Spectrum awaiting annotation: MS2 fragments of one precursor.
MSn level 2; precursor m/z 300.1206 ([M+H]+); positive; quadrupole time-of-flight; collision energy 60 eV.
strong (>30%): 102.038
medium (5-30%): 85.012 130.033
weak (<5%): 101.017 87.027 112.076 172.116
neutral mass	299.1126
fragments	130.033 C5H8NOS+; 102.038 C4H8NS+; 85.012 C4H5S+
formula	C13H21N3OS2
rdbe	5
groups	lactam, thioether
smiles	Cc1nnc(SC2CCCN(CC(C)(C)C)C2=O)s1
